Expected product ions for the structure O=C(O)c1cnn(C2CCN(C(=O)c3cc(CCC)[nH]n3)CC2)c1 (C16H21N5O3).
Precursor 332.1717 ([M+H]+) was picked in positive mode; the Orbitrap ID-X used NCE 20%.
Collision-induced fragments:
major, above 30% of base peak | 155.081 [C7H11N2O2+]; 220.144 [C12H18N3O+]; 314.161 [C16H20N5O2+]
moderate, 5-30% | 84.081 [C5H10N+]; 166.097 [C8H12N3O+]; 178.098 [C9H12N3O+]; 332.171 [C16H22N5O3+]
minor, below 5% | 95.024 [C4H3N2O+]; 137.072; 196.108 [C9H14N3O2+]; 218.129 [C12H16N3O+]
